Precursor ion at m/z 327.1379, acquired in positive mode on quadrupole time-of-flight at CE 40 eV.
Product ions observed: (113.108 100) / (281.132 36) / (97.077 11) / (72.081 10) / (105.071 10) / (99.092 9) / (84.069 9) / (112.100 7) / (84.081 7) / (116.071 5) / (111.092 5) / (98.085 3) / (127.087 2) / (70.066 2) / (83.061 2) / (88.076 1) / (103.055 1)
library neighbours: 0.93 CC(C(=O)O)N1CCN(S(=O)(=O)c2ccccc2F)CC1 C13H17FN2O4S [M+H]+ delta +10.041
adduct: [M+H]+
candidate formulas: C15H22N2O4S (+1.8 ppm), C18H19ClN4 (+2.5 ppm), C13H24F2N2OS2 (+2.5 ppm), C8H17ClF2N10 (+3.7 ppm), C10H20F2N6O2S (-9.3 ppm); 53 CHNOPSFCl formulas within 10 ppm
formula: C15H22N2O4S
fragments: 281.132 C14H21N2O2S+; 113.108 C6H13N2+; 105.071 C8H9+; 97.077 C5H9N2+; 72.081 C4H10N+
groups: carboxylic acid; tertiary amine; sulfonamide; benzene ring; piperazine
smiles: Cc1ccc(C)c(S(=O)(=O)N2CCN(C(C)C(=O)O)CC2)c1
